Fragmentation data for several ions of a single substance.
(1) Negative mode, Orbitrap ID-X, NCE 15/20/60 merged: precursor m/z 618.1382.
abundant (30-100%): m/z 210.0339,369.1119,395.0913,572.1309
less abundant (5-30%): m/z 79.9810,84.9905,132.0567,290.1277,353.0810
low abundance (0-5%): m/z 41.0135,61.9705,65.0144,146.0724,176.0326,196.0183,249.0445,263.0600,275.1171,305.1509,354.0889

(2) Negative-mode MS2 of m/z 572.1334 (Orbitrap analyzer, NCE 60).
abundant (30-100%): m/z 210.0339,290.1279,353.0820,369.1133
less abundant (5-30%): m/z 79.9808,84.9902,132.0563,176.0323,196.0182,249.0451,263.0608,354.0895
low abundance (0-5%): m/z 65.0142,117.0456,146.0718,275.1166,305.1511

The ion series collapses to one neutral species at 573.1400 from 618.1382 as [M+HCOO]-; 573.1407 from 572.1334 as [M-H]-.
1. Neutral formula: C25H22F3N7O4S
2. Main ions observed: from the [M-H]- precursor, 263.0608 C11H11N4O2S-, 249.0451 C10H9N4O2S-, 132.0563 C7H6N3-, 84.9902 CF3O-, 79.9808 H2NO2S-
3. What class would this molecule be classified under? Amines
4. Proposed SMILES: CN(c1ccc(NC(=O)Nc2ccc(OC(F)(F)F)cc2)cc1)c1ccnc(Nc2cccc(S(N)(=O)=O)c2)n1
